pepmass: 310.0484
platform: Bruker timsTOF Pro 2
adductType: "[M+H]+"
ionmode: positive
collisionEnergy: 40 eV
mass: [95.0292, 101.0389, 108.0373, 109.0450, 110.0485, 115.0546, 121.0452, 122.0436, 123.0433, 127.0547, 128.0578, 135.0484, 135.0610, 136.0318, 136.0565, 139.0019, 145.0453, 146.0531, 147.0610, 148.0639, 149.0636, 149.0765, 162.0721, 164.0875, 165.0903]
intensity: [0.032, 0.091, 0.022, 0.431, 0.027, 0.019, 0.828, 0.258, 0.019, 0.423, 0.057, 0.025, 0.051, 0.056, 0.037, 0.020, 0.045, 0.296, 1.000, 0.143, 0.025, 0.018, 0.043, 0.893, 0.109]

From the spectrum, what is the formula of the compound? C13H12FN3OS2. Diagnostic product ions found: 109.0450 = fluorobenzyl. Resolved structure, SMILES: O=C(NC1CC1)C(Sc1nncs1)c1ccc(F)cc1. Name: N-cyclopropyl-2-(4-fluorophenyl)-2-(1,3,4-thiadiazol-2-ylsulfanyl)acetamide.
